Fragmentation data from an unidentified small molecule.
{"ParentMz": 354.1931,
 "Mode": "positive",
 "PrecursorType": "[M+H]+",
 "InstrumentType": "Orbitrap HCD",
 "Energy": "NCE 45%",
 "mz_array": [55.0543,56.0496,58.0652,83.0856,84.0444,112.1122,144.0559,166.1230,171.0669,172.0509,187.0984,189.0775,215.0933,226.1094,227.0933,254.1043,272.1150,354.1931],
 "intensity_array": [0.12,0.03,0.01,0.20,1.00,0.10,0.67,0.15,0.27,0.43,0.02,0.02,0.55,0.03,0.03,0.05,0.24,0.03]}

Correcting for [M+H]+, the parent compound comes out at 354.1931 - 1.0073 = 353.1858 Da.
Candidate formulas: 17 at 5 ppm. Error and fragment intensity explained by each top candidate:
C10H25FN9O2P +1.5 ppm, 65%
C19H23N5O2 +1.8 ppm, 100%
C15H28FNO7 +2.4 ppm, 67%
C19H31NOS2 +3.2 ppm, 64%
Only C19H23N5O2 explains m/z 144.0559, assigning it to C8H6N3+; C15H28FNO7 does not.
Selected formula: C19H23N5O2 (error +1.8 ppm, RDBE 11).
Can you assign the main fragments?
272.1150 C13H14N5O2+, loss of C6H10
215.0933 C11H11N4O+, loss of C8H13NO
172.0509 C9H6N3O+, loss of C10H18N2O
171.0669 C9H7N4+, loss of C10H17NO2
144.0559 C8H6N3+, loss of C11H18N2O2
84.0444 C4H6NO+, loss of C15H18N4O
83.0856 C6H11+, loss of C13H13N5O2
Cleavage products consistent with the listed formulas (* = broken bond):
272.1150 *N1CCC(NC(=O)c2ccnc(-c3ncc[nH]3)c2)C1=O
215.0933 *CC(*)NC(=O)c1ccnc(-c2ncc[nH]2)c1
172.0509 *C(=O)c1ccnc(-c2ncc[nH]2)c1
144.0559 *c1ccnc(-c2ncc[nH]2)c1
Structure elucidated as C1CN(C2CCCCC2)C(=O)C1NC(=O)c1ccnc(-c2ncc[nH]2)c1; its formula is C19H23N5O2.
